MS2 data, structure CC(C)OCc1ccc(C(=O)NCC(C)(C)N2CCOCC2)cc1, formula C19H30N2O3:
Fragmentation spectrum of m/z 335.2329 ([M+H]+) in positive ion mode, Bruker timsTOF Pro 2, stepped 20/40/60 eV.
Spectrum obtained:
Ion m/z:
335.234,248.165,177.092,135.045,119.049,107.049,91.054,89.039,88.076,79.054,77.039
Int.:
53,55,100,38,3,13,6,24,8,6,4
CCS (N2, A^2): 191.3
